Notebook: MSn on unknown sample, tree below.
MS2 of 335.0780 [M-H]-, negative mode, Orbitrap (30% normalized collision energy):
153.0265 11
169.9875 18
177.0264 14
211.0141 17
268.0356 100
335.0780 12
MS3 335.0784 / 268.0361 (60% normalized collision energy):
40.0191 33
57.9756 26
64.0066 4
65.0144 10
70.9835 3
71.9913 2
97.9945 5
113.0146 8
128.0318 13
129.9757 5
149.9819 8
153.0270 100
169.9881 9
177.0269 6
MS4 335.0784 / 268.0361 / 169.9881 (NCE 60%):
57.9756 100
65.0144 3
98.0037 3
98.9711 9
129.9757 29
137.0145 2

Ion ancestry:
C15H13F2N4OS-, minus C4H5N gives C11H8F2N3OS-
Formula	C15H14F2N4OS
Smiles	CC(C#N)CN(C)C(=O)c1csc(Nc2cc(F)cc(F)c2)n1
